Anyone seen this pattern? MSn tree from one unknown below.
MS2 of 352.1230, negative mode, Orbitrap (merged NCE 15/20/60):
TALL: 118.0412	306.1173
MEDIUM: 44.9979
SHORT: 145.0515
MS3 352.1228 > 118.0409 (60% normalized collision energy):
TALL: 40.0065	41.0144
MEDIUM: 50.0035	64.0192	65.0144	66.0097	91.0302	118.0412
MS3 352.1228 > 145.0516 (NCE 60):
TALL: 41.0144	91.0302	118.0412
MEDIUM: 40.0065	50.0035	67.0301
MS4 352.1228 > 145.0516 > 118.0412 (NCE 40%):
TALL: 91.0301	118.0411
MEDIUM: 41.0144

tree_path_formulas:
C15H16F2N5O3- -(C8H11F2NO3)-> C7H5N4- -(CHN)-> C6H4N3-
Adduct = [M+HCOO]-
Formula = C14H15F2N5O
Smiles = O=C(NC1CCC(F)(F)CC1)c1cccnc1-n1cncn1
Name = N-(4,4-difluorocyclohexyl)-2-(1H-1,2,4-triazol-1-yl)pyridine-3-carboxamide
